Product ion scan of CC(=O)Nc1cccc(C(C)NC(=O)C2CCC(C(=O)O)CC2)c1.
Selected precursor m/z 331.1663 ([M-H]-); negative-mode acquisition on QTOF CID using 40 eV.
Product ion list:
large, above 30% of base peak: m/z 245.1660 [C15H21N2O-], 271.1457 [C16H19N2O2-], 289.1571 [C16H21N2O3-], 313.1561 [C18H21N2O3-]
medium, 5-30%: m/z 92.0509 [C6H6N-], 118.0656 [C8H8N-], 134.0606 [C8H8NO-], 160.0763 [C10H10NO-], 161.0718 [C9H9N2O-], 203.0833 [C11H11N2O2-]
small, below 5%: m/z 153.0550 [C8H9O3-]
Ion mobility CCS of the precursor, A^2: 178.7
